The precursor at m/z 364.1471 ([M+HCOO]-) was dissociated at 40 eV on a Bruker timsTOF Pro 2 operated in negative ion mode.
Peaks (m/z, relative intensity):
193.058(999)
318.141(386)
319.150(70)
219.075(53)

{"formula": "C17H19F2N3O", "smiles": "CC(=O)NC1CCCN(c2cc(C)nc3c(F)c(F)ccc23)C1"}
